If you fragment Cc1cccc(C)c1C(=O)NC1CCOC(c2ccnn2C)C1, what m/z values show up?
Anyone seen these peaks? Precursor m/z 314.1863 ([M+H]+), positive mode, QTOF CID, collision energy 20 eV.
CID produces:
	MZ=109.0763|INT=15
	MZ=121.0764|INT=37
	MZ=133.0651|INT=73
	MZ=147.0916|INT=8
	MZ=150.0916|INT=3
	MZ=165.1027|INT=100
	MZ=206.1176|INT=7
	MZ=314.1864|INT=45
